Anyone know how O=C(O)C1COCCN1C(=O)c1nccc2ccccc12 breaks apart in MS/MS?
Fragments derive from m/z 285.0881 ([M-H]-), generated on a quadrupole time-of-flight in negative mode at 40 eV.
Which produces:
x <- c(116.048, 128.050, 144.045, 172.040)
rel_int <- c(5, 97, 100, 61)
CCS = 176.5
